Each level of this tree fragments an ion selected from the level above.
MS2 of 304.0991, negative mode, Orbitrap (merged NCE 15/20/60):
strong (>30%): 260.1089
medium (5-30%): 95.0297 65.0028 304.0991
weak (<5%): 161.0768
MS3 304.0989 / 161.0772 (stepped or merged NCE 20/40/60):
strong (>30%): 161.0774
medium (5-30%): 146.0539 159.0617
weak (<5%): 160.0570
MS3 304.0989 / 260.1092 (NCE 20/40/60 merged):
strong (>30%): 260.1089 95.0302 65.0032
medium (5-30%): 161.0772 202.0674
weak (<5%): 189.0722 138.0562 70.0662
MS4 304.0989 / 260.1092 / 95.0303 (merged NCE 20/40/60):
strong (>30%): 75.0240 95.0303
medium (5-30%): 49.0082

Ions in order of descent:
C16H15FNO4-, minus CO2 gives C15H15FNO2-, minus C9H11NO2 gives C6H4F-
- Precursor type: [M-H]-
- Which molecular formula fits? C16H16FNO4
- Best-matching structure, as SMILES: CCN(C(=O)c1cc(C(=O)O)co1)C(C)c1ccc(F)cc1
- Library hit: 5-{ethyl[1-(4-fluorophenyl)ethyl]carbamoyl}furan-3-carboxylic acid
